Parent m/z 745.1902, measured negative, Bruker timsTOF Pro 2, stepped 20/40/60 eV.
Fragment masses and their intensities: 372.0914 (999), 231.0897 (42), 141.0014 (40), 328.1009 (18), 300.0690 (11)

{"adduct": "[2M-H]-", "neutral_mass": "373.0984", "formula": "C19H19NO5S", "fragments": "372.0914 C19H18NO5S-; 141.0014 C6H5O2S-", "smiles": "O=C(NC1CC(C(=O)O)C1)c1cccc(CS(=O)(=O)c2ccccc2)c1", "name": "(1s,3s)-3-{3-[(benzenesulfonyl)methyl]benzamido}cyclobutane-1-carboxylic acid"}
